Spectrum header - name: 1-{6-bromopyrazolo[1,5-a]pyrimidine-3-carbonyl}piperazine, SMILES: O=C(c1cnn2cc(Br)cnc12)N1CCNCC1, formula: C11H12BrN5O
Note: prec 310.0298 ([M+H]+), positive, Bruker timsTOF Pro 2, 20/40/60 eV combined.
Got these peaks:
116.9342 ... 0.04;
117.0331 ... 0.05;
143.9451 ... 0.03;
145.0280 ... 0.02 <C7H3N3O+>;
168.9404 ... 0.05;
195.9511 ... 0.20 <C6H3BrN3+>;
223.9465 ... 1.00 <C7H3BrN3O+>;
310.0303 ... 0.17 <C11H13BrN5O+>
Ion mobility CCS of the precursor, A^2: 156.7
